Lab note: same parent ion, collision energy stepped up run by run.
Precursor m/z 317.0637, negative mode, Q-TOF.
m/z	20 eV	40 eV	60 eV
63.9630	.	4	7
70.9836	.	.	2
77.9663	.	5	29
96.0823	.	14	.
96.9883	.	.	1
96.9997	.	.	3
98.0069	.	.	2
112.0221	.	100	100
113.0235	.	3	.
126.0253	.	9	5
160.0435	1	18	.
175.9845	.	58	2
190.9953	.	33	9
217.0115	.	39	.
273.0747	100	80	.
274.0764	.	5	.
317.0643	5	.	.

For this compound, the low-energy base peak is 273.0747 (C11H17N2O2S2-) and the high-energy base peak is 112.0221 (C5H6NS-).
- Which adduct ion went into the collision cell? [M-H]-
- Main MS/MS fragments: 273.0747 C11H17N2O2S2-; 217.0115 C7H9N2O2S2-; 190.9953 C5H7N2O2S2-; 175.9845 C5H6NO2S2-; 160.0435 C6H10NO2S-; 112.0221 C5H6NS-; 96.0823 C6H10N-; 77.9663 NO2S-
- Which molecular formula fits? C12H18N2O4S2
- Top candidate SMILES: C1(C(=O)O)CCC(C)N(S(=O)(=O)c2cnc(CC)s2)C1
